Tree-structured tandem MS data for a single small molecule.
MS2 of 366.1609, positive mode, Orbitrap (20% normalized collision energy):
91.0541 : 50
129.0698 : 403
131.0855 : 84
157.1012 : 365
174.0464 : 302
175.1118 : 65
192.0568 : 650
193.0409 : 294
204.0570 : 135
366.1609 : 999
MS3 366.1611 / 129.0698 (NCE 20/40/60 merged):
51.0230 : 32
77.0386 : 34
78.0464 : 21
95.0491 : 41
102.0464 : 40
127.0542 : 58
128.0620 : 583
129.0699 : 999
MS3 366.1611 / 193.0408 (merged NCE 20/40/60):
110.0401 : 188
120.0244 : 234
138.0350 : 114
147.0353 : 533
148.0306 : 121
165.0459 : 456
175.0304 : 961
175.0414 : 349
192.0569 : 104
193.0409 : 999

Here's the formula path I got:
C21H21FN3O2+, minus C11H12FN3O2 gives C10H9+
Adduct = [M+H]+
Formula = C21H20FN3O2
Smiles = O=C(NCC1(c2ccccc2)CCOCC1)c1cc(F)cc2nccnc12
